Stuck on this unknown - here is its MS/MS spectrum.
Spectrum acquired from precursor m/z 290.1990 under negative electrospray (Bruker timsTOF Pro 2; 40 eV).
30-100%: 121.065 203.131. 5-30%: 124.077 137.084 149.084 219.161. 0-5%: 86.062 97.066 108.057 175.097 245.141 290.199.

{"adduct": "[M-H]-", "neutral_mass": "291.2059", "formula": "C15H25N5O", "smiles": "CCNC(=O)CC1CCCCN1Cc1nc(C2CC2)n[nH]1"}
